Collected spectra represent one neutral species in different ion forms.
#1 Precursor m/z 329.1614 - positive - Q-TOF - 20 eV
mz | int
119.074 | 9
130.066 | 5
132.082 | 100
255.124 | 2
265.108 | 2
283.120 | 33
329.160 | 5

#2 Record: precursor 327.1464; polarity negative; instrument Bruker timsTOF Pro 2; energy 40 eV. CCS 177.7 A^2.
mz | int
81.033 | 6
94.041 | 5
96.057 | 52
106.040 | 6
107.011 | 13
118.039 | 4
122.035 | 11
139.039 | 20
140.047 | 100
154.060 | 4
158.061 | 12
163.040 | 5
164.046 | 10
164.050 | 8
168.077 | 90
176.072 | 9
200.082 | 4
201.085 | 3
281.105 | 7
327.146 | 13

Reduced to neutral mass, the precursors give 328.1541 from 329.1614 as [M+H]+, 328.1537 from 327.1464 as [M-H]-.
What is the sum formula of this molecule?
C17H20N4O3
What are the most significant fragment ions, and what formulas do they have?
from the [M+H]+ precursor, 283.120 C15H15N4O2+; 132.082 C9H10N+; 130.066 C9H8N+; 119.074 C8H9N+
Structural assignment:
C1Cc2ccccc2N1CC(=O)Nc1c(C(=O)OCC)cnn1C
